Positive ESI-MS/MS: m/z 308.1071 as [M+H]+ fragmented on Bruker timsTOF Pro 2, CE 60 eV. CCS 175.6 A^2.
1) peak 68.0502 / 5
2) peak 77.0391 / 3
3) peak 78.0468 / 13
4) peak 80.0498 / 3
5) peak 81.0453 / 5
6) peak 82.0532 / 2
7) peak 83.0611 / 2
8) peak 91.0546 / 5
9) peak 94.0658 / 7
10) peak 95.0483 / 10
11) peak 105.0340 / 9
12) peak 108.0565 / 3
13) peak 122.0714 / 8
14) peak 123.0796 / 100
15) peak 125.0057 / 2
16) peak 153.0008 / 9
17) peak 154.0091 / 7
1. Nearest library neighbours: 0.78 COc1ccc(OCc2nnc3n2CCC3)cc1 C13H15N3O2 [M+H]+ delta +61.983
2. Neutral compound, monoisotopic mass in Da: 307.0991
3. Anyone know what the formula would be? C14H17N3O3S
4. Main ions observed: 153.0008 C7H5O2S+, 123.0796 C8H11O+, 122.0714 C6H8N3+, 105.0340 C7H5O+, 78.0468 C6H6+
5. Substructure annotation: sulfone; methoxy; benzene ring
6. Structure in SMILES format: COCc1ccc(S(=O)(=O)Cc2nc(C3CC3)n[nH]2)cc1
7. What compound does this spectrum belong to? 3-cyclopropyl-5-{[4-(methoxymethyl)benzenesulfonyl]methyl}-1H-1,2,4-triazole
